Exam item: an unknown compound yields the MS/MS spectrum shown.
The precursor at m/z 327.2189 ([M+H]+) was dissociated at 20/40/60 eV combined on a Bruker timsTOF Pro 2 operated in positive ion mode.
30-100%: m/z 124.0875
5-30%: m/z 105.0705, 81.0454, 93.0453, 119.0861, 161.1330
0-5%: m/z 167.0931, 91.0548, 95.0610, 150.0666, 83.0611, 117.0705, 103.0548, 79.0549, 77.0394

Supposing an [M+H]+ ion, M works out to 327.2189 - 1.0073 = 326.2116 Da.
19 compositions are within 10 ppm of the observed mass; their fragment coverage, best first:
C16H27FN4O2 -0.6 ppm, 100%
C19H26N4O +2.9 ppm, 100%
C16H30N4OS -7.4 ppm, 100%
C12H23FN10 +7.7 ppm, 100%
C17H31N2O2P -2.1 ppm, 46%
Although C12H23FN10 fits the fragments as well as C19H26N4O does, the formula is C19H26N4O (+2.9 ppm, RDBE 9).
Candidate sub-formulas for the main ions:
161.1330 C12H17+, loss of C7H10N4O
124.0875 C6H10N3+, loss of C13H17NO
105.0705 C8H9+, loss of C11H18N4O
93.0453 C5H5N2+, loss of C14H22N2O
81.0454 C4H5N2+, loss of C15H22N2O
Substructure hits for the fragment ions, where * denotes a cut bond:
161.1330 *C(c1cccc(C)c1)C(C)(C)C
124.0875 *N(C)Cc1cnccn1
105.0705 *C(*)c1cccc(C)c1
93.0453 *Cc1cnccn1
Answer: C19H26N4O, Cc1cccc(C(NC(=O)N(C)Cc2cnccn2)C(C)(C)C)c1
